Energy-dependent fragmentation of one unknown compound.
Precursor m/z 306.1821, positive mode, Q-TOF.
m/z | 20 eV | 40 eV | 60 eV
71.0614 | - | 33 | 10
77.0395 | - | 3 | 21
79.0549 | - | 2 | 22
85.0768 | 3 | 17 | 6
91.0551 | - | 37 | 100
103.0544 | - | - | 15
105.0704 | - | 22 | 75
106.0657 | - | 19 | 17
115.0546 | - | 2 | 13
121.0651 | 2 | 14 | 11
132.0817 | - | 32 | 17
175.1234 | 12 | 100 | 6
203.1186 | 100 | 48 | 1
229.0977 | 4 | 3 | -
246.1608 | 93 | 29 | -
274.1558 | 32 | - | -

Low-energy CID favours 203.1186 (C12H15N2O+), whereas high-energy CID favours 91.0551 (C7H7+).
{"adduct": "[M+H]+", "fragments": "274.1558 C15H20N3O2+; 246.1608 C14H20N3O+; 203.1186 C12H15N2O+; 175.1234 C11H15N2+; 132.0817 C9H10N+; 121.0651 C8H9O+; 106.0657 C7H8N+; 105.0704 C8H9+", "formula": "C16H23N3O3", "name": "N-ethyl-4-(2-methoxy-2-phenylacetyl)piperazine-1-carboxamide", "smiles": "CCNC(=O)N1CCN(C(=O)C(OC)c2ccccc2)CC1"}
